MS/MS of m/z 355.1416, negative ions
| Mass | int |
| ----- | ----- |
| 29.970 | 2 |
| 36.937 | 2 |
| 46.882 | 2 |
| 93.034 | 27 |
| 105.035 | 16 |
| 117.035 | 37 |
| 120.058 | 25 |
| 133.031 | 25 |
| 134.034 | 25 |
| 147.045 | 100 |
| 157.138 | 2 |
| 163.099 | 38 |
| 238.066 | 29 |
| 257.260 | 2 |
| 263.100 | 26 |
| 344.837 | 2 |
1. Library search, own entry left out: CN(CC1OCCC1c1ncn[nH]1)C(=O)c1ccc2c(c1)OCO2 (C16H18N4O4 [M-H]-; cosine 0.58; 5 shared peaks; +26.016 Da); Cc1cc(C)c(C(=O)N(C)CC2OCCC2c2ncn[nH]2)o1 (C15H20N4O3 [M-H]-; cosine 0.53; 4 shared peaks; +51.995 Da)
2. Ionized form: [M-H]-
3. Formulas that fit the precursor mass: C18H20N4O4 (+1.2 ppm), C15H24ClF3N2O2 (+2.9 ppm), C21H19F3N2 (-3.2 ppm), C16H19F3N4O2 (+8.0 ppm), C15H24N4O4S (-8.3 ppm); 71 CHNOPSFCl formulas within 10 ppm
4. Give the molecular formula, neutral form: C18H20N4O4
5. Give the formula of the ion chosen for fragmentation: C18H19N4O4-
6. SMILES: COc1c(C(=O)N(C)CC2OCCC2c2ncn[nH]2)oc2ccccc12
7. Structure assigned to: 3-methoxy-N-methyl-N-{[(2S,3S)-3-(1H-1,2,4-triazol-5-yl)oxolan-2-yl]methyl}-1-benzofuran-2-carboxamide
8. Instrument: Bruker timsTOF Pro 2
9. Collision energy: 40 eV
10. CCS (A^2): 190.4
